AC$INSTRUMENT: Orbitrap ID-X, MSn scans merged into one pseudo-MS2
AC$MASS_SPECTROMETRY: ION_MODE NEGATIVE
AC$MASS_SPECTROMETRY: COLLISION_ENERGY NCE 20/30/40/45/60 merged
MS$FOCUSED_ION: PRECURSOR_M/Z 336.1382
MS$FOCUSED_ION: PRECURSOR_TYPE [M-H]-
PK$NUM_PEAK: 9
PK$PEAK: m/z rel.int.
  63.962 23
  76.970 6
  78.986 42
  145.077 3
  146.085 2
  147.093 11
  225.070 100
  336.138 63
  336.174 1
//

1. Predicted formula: C16H23N3O3S
2. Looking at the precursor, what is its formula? C16H22N3O3S-
3. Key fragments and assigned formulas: 225.070 C10H13N2O2S-; 147.093 C9H11N2-; 78.986 CH3O2S-; 76.970 CHO2S-; 63.962 O2S-
4. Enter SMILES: CS(=O)(=O)Nc1cccc2c1CCN(C(=O)NCC1CCC1)C2
